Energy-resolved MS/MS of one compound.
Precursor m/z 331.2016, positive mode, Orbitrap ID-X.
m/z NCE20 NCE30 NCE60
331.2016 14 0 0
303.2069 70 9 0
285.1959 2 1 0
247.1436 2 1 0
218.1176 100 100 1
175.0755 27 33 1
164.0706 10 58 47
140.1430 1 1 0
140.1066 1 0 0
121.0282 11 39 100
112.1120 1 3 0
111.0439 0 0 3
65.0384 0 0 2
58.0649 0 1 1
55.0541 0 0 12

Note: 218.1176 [C13H16NO2+] is the top peak at low CE, replaced by 121.0282 [C7H5O2+] once the energy is high.
- Which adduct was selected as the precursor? [M+H]+
- List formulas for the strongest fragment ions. 303.2069 C18H27N2O2+, 218.1176 C13H16NO2+, 175.0755 C11H11O2+, 164.0706 C9H10NO2+, 121.0282 C7H5O2+, 55.0541 C4H7+
- What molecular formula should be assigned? C19H26N2O3
- Report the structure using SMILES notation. CC(C)CC1C(=O)NCCN1C(=O)c1ccc(OCC2CC2)cc1
